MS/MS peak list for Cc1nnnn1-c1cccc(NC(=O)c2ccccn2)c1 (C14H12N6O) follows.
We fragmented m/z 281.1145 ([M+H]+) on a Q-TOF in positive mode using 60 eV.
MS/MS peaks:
Faint, below 5%: 77.039, 80.049, 131.061, 142.066, 146.072, 168.069, 169.076. Moderate, 5-30%: 90.035, 104.050, 115.055, 127.055. Intense, above 30% of base peak: 78.034.
